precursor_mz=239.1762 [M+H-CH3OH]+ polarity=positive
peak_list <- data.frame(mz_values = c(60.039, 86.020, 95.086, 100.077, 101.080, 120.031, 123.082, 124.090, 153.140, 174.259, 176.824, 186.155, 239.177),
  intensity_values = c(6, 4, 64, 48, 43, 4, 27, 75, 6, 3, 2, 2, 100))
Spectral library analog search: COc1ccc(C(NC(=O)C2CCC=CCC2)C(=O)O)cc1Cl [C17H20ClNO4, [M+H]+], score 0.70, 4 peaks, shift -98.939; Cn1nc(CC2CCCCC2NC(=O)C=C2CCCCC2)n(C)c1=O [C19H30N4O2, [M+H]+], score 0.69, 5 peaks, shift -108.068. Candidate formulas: C14H26N2O3 (+2.9 ppm), C12H23FN6 (-6.2 ppm), C14H26F4 (-7.1 ppm), C7H23FN8O2 (+8.7 ppm). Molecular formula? C14H26N2O3. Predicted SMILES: CCN(CC)C(=O)NC1CCCCCC1C(=O)OC. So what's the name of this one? methyl 2-[(diethylcarbamoyl)amino]cycloheptane-1-carboxylate. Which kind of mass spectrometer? Bruker timsTOF Pro 2. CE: 20 eV. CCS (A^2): 156.6.
